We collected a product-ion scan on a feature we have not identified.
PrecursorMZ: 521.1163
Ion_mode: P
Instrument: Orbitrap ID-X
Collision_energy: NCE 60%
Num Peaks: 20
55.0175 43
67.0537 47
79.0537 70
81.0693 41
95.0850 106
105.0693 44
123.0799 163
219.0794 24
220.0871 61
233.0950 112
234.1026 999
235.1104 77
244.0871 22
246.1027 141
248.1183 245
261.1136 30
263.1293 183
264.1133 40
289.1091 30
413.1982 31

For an [M+H]+ ion, the uncharged species has mass 521.1163 - 1.0073 = 520.1090 Da.
Allowing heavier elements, C26H25BrN4O3 fits at -3.8 ppm (RDBE 16).
Major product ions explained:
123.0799 C8H11O+, loss of C18H15BrN4O2
105.0693 C8H9+, loss of C18H17BrN4O3
95.0850 C7H11+, loss of C19H15BrN4O3
81.0693 C6H9+, loss of C20H17BrN4O3
79.0537 C6H7+, loss of C20H19BrN4O3
67.0537 C5H7+, loss of C21H19BrN4O3
55.0175 C3H3O+, loss of C23H23BrN4O2
Suggested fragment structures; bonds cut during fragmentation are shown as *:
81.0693 *C1(*)CCCCC1
67.0537 *CCCCC*
Class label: Amino acids, peptides, and analogues
The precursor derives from Zaurategrast (C26H25BrN4O3), SMILES O=C(O)C(Cc1ccc(Nc2nccc3ccncc23)cc1)NC1=C(Br)C(=O)C12CCCCC2.
